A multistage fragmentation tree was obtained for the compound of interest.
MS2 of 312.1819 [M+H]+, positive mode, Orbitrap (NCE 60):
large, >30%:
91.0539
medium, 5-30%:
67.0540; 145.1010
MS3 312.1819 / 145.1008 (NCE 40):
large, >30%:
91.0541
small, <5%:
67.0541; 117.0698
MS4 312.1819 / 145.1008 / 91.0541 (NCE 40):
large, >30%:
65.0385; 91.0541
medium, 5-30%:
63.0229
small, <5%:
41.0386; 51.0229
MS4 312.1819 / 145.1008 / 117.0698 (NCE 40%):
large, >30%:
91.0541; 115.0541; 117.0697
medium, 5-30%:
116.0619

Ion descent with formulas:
C17H22N5O+, minus C6H9N5O gives C11H13+, minus C4H6 gives C7H7+
C17H22N5O+, minus C6H9N5O gives C11H13+, minus C2H4 gives C9H9+
Formula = C17H21N5O
Smiles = O=C(N1CCC(c2nn[nH]n2)C1)C1(c2ccccc2)CCCC1
Name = 5-[1-(1-phenylcyclopentanecarbonyl)pyrrolidin-3-yl]-2H-1,2,3,4-tetrazole
